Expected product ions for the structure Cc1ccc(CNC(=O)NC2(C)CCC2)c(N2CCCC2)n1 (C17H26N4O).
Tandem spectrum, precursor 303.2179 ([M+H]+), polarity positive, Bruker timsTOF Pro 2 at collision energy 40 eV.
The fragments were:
# m/z,Intensität
175.124,1.00
163.124,0.36
106.066,0.26
161.108,0.06
173.108,0.05
121.078,0.04
160.100,0.04
79.055,0.03
147.093,0.03
145.077,0.03
77.039,0.03
218.130,0.02
Ion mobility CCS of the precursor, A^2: 177.1
